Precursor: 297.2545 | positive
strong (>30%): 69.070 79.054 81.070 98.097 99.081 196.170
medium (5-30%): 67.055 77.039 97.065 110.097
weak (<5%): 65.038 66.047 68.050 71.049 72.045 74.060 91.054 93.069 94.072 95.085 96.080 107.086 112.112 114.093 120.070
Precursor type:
[M+H]+
Possible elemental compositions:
C17H32N2O2 (+2.9 ppm), C10H29FN8O (+8.1 ppm), C12H30F2N6 (-9.4 ppm)
Molecular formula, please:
C17H32N2O2
Precursor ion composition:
C17H33N2O2+
Which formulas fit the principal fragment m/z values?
196.170 C12H22NO+; 110.097 C7H12N+; 99.081 C6H11O+; 98.097 C6H12N+; 97.065 C6H9O+; 81.070 C6H9+; 79.054 C6H7+; 69.070 C5H9+
Groups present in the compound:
amide; secondary amine
Proposed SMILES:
CCN(CC)C(=O)C1(NCC2CCOCC2)CCCCC1
Which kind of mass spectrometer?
Bruker timsTOF Pro 2
CE:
60 eV
Collision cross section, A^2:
175.6
